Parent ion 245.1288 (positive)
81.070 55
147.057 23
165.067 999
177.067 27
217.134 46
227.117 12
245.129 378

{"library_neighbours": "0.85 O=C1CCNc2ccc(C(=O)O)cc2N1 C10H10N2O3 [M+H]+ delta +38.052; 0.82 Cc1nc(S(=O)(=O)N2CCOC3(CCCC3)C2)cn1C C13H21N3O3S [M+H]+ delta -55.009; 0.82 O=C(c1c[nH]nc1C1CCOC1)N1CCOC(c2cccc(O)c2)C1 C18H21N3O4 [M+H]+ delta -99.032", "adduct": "[M+H-CH3OH]+", "candidate_formulas": "C15H20N2O3 (+1.3 ppm), C13H22F2N2S (+2.0 ppm), C10H21ClN6O (+4.4 ppm), C13H25O4P (-4.7 ppm), C8H17FN8O2 (+6.8 ppm); 13 CHNOPSFCl formulas within 10 ppm", "formula": "C15H20N2O3", "precursor_ion": "C14H17N2O2+", "fragments": "217.134 C13H17N2O+, 165.067 C8H9N2O2+, 81.070 C6H9+", "smiles": "COC(=O)c1[nH]c(C)cc1NC(=O)C1C2CCCCC21", "instrument": "Bruker timsTOF Pro 2", "collision_energy": "20 eV", "ccs": "159.8"}
